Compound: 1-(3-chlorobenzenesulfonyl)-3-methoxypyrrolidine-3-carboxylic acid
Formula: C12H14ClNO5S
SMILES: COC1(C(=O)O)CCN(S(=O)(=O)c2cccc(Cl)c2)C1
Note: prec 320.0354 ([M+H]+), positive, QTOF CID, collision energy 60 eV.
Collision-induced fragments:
# MINOR (≤ 5 %)
68.051 [C4H6N+],84.985,139.007
# INTERMEDIATE (5–30 %)
74.016 [C6H2+],75.024 [C6H3+]
# DOMINANT (> 30 %)
83.037 [C4H5NO+],98.061 [C5H8NO+],111.000 [C6H4Cl+]
Collision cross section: 164.7
